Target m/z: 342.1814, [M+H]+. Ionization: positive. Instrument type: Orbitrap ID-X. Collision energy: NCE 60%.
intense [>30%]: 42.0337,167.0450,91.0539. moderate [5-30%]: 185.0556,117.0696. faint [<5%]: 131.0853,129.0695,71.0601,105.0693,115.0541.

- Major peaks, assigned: 167.0450 C7H7N2O3+; 117.0696 C9H9+; 91.0539 C7H7+; 42.0337 C2H4N+
- Going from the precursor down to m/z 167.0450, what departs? C12H17N
- Give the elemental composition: C19H23N3O3
- double_bond_equivalents: 10
- Write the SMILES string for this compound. COc1ncnc(OC)c1C(=O)N1CCC(Cc2ccccc2)CC1
